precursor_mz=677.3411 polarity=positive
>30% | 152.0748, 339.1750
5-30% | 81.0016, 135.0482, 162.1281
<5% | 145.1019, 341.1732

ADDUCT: [2M+H]+
FORMULA: C17H26N2O3S
FRAGMENTS: 162.1281 C11H16N+, 152.0748 C5H14NO2S+, 145.1019 C11H13+, 135.0482 C5H11O2S+, 81.0016 CH5O2S+
SMILES: CC(CCS(C)(=O)=O)NC(=O)NCC1(C)Cc2ccccc2C1
NAME: 3-(4-methanesulfonylbutan-2-yl)-1-[(2-methyl-2,3-dihydro-1H-inden-2-yl)methyl]urea
INSTRUMENT: Bruker timsTOF Pro 2
COLLISION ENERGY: 20/40/60 eV combined
CCS: 254.6
